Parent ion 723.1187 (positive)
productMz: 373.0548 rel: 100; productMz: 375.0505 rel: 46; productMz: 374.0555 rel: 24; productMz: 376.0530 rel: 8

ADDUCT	[2M+Na]+
FORMULA	C14H14ClF3N2O3
PRECURSOR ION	C28H28Cl2F6N4NaO6+
RDBE	7
INSTRUMENT	Bruker timsTOF Pro 2
COLLISION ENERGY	60 eV
CCS	236.3
